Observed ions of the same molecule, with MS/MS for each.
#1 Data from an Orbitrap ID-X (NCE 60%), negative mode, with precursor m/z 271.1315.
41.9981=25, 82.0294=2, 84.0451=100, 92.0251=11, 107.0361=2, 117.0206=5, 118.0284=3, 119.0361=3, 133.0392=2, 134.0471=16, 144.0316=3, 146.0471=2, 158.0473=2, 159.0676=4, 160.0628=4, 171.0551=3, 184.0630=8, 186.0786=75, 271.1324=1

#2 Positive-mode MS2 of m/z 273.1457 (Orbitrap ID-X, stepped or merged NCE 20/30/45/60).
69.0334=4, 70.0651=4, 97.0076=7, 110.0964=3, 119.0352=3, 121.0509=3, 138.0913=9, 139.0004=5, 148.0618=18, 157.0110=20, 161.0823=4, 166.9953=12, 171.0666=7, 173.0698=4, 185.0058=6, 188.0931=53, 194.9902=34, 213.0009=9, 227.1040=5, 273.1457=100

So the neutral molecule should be 272.1388 from 271.1315 as [M-H]-; 272.1384 from 273.1457 as [M+H]+.
formula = C13H16N6O
fragments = from the [M+H]+ precursor, 227.1040 C11H11N6+, 188.0931 C9H10N5+, 171.0666 C9H7N4+, 148.0618 C6H6N5+, 138.0913 C8H12NO+
smiles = C1CCC(=O)N1C1CCN(c2ncnc3nc[nH]c23)C1
